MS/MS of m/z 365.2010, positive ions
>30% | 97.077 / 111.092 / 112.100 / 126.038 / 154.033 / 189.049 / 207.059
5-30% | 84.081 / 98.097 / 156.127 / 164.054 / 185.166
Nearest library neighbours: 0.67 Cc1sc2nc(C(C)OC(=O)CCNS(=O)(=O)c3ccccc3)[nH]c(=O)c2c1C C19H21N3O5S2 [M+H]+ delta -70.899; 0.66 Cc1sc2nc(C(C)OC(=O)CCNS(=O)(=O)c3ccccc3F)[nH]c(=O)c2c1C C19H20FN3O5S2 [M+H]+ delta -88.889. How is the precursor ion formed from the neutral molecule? [M+H]+. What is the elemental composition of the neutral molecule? C18H28N4O2S. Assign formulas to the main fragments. 207.059 C10H11N2OS+; 189.049 C10H9N2S+; 185.166 C10H21N2O+; 112.100 C6H12N2+; 111.092 C6H11N2+; 98.097 C6H12N+; 97.077 C5H9N2+; 84.081 C5H10N+. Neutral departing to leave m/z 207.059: C8H18N2O. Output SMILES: Cc1sc2nc(C(C)N3CCN(CC(C)(C)O)CC3)[nH]c(=O)c2c1C. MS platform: Bruker timsTOF Pro 2. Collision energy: 60 eV. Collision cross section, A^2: 194.0.
